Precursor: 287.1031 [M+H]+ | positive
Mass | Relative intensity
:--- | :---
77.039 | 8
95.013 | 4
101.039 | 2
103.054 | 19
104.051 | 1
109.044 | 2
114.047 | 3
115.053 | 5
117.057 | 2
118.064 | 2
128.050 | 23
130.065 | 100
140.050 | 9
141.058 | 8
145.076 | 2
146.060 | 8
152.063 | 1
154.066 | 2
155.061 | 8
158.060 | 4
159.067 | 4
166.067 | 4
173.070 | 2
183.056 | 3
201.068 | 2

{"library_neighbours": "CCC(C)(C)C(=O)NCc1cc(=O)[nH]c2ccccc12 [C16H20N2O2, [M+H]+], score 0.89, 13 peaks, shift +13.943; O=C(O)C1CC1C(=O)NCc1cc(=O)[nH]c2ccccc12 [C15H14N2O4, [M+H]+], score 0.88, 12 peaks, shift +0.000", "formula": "C15H14N2O4", "fragments": "140.050 C10H6N+, 130.065 C9H8N+, 128.050 C9H6N+", "diagnostic_ions": "77.039 = phenyl", "groups": "carboxylic acid, amide, benzene ring, pyridine", "smiles": "O=C(O)C1(C(=O)NCc2cc(=O)[nH]c3ccccc23)CC1", "instrument": "Bruker timsTOF Pro 2", "collision_energy": "60 eV", "ccs": "166.9"}
